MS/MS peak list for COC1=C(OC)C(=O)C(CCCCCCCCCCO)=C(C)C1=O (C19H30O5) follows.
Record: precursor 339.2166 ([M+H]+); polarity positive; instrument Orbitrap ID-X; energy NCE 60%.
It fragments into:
abundant (above 30% of base peak) at m/z 154.062 [C8H10O3+]; 136.051 [C8H8O2+]; 151.075 [C9H11O2+]; 111.044 [C6H7O2+]; 182.057 [C9H10O4+].
less abundant (5-30%) at m/z 123.080 [C8H11O+]; 91.054 [C7H7+]; 79.054 [C6H7+]; 55.054 [C4H7+]; 67.054 [C5H7+]; 197.080 [C10H13O4+]; 169.086 [C9H13O3+].
